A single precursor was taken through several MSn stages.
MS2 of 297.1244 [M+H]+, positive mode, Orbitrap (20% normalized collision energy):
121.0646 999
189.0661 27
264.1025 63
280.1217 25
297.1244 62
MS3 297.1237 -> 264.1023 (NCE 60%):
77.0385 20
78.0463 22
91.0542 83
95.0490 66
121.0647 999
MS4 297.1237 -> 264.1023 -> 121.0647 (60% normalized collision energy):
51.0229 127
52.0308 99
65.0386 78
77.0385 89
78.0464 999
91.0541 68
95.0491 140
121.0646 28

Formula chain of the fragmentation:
C17H17N2O3+ -(H3NO)-> C17H14NO2+ -(C9H5NO)-> C8H9O+
Which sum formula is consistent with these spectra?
C17H16N2O3
What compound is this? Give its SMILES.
COc1ccc(Cn2ccc3ccc(C(=O)NO)cc32)cc1
